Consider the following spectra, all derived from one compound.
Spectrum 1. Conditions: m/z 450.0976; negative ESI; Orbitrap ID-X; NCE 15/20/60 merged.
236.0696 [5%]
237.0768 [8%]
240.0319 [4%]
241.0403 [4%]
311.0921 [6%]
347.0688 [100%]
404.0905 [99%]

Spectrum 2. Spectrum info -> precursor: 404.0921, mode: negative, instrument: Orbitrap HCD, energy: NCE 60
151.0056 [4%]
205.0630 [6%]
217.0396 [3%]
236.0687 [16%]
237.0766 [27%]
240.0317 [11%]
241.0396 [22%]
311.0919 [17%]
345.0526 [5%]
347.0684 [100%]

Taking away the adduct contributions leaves 405.0994 from 450.0976 as [M+HCOO]-; 405.0994 from 404.0921 as [M-H]-.
FORMULA: C21H16ClN5O2
NAME: 4-{2-[(4-CHLOROPHENYL)AMINO]-1H-1,3-BENZODIAZOLE-5-CARBONYL}-N-METHYLPYRIDINE-2-CARBOXAMIDE
SMILES: CNC(=O)c1cc(C(=O)c2ccc3nc(Nc4ccc(Cl)cc4)[nH]c3c2)ccn1
